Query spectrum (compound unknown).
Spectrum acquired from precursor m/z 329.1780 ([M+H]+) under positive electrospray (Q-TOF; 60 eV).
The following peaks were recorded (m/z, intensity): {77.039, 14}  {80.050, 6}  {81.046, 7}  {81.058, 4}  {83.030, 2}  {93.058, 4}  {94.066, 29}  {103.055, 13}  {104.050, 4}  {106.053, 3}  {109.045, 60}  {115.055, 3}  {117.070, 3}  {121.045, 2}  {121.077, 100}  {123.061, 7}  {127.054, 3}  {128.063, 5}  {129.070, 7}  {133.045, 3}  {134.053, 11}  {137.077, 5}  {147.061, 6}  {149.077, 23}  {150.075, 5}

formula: C18H21FN4O
smiles: CC1c2ccc(F)cc2CCN1C(=O)NC1CCc2cn[nH]c2C1
